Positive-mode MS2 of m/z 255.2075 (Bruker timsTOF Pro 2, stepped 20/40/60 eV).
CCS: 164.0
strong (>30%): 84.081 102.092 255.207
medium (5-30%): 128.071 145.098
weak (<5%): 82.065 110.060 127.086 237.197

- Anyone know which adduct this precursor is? [M+H]+
- Formula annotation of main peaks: 237.197 C14H25N2O+, 145.098 C6H13N2O2+, 128.071 C6H10NO2+, 102.092 C5H12NO+, 84.081 C5H10N+
- what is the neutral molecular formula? C14H26N2O2
- Count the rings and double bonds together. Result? 3
- What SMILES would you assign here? CC1CCCC(NC(=O)N2CCCC(O)C2)CC1
- Compound: 3-hydroxy-N-(4-methylcycloheptyl)piperidine-1-carboxamide
